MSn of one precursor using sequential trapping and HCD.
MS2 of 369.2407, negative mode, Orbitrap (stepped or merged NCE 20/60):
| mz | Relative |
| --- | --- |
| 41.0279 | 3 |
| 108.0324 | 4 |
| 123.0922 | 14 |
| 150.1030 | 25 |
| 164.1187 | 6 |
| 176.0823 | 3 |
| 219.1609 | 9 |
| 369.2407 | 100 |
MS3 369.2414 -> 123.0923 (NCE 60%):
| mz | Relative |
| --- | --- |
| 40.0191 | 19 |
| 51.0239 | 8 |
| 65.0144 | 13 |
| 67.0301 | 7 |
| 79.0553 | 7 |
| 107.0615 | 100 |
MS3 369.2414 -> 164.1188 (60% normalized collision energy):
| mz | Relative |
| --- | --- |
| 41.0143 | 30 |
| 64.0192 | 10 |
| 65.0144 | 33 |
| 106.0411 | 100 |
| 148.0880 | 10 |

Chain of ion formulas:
C20H29N6O- -(C13H18N4O)-> C7H11N2-
C20H29N6O- -(C11H15N3O)-> C9H14N3-
- Determine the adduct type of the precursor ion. [M-H]-
- What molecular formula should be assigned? C20H30N6O
- SMILES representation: CC(C)(C)c1[nH]ncc1C(=O)N1CCN(c2cc(C)nc(C(C)C)n2)CC1
